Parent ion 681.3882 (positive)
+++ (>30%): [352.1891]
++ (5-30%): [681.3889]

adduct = [2M+Na]+
neutral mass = 329.1991
formula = C20H27NO3
instrument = Bruker timsTOF Pro 2
collision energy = stepped 20/40/60 eV
ccs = 264.5
